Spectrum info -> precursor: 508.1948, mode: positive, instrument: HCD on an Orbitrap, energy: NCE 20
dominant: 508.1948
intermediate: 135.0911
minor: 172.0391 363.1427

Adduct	[M+H]+
Formula	C27H24F3N5O2
Fragments	172.0391 C10H6NO2+, 135.0911 C8H11N2+
Smiles	O=C(Nc1cc(C(F)(F)F)ccc1N1CCN(Cc2ccccn2)CC1)c1ccc(-c2ccncc2)o1
Name	SPHINX31
